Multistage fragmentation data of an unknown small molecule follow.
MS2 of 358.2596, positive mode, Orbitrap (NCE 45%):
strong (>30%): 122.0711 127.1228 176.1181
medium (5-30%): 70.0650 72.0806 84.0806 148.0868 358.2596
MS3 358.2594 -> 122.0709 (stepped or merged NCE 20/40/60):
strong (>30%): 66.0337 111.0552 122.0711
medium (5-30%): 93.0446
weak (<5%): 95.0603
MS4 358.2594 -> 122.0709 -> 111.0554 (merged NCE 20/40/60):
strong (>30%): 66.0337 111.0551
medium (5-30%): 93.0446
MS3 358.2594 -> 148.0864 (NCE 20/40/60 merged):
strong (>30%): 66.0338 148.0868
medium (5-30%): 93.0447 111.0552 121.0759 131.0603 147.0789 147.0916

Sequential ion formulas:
C20H32N5O+ -(C14H24N2O)-> C6H8N3+
C20H32N5O+ -(C12H22N2O)-> C8H10N3+
Adduct	[M+H]+
Formula	C20H31N5O
Name	2-(4-{[4-(4-ethylpiperazin-1-yl)but-2-yn-1-yl]oxy}piperidin-1-yl)-6-methylpyrazine
Smiles	CCN1CCN(CC#CCOC2CCN(c3cncc(C)n3)CC2)CC1
